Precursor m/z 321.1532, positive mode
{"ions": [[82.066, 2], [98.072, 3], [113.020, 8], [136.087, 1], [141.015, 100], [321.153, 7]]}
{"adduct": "[M+H]+", "candidate_formulas": "C13H19F3N4O2 (-0.3 ppm), C15H25FO4S (+0.5 ppm), C16H18F2N4O (+3.3 ppm), C15H28O3S2 (-6.4 ppm); 34 CHNOPSFCl formulas within 10 ppm", "formula": "C16H18F2N4O", "fragments": "141.015 C7H3F2O+, 113.020 C6H3F2+", "groups": "amide, benzene ring, piperidine, aryl fluoride", "smiles": "CCn1cnnc1C1CCN(C(=O)c2cc(F)ccc2F)CC1", "instrument": "Bruker timsTOF Pro 2", "collision_energy": "40 eV", "ccs": "169.9"}
